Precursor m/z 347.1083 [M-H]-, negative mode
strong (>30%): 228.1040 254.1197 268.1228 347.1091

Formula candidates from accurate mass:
C9H20Cl2F2N8 (-0.1 ppm), C17H26ClFS2 (+2.1 ppm), C14H19ClF2N4O2 (-2.5 ppm), C17H20N2O4S (+3.4 ppm); 44 CHNOPSFCl formulas within 5 ppm
Formula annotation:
C17H20N2O4S
Exercise: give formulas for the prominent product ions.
254.1197 C16H16NO2-; 228.1040 C14H14NO2-
Notes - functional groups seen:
amide; sulfonamide; benzene ring; pyrrolidine; furan
2D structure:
CNS(=O)(=O)c1cc(C(=O)N2CCC(c3ccccc3C)C2)co1
Instrument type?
Orbitrap ID-X
Collision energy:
NCE 30
